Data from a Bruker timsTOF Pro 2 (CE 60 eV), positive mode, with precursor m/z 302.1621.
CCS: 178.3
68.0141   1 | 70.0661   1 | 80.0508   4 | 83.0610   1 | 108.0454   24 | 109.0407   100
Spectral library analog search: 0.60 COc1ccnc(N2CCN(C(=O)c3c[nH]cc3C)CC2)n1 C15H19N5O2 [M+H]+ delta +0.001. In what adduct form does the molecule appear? [M+H]+. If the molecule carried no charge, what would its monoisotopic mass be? 301.1539. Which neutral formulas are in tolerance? C15H19N5O2 (+3.2 ppm), C11H24FNO7 (+3.8 ppm), C9H21F2N5O4 (-4.4 ppm), C15H27NOS2 (+4.7 ppm); 22 CHNOPSFCl formulas within 10 ppm. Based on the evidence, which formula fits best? C15H19N5O2. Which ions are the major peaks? 109.0407 C5H5N2O+, 108.0454 C6H6NO+, 80.0508 C5H6N+. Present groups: amide, secondary amine, pyridine, pyrrolidine, pyrazole. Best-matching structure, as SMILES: Cn1nccc1C(=O)NCc1cc(OC2CCNC2)ccn1.
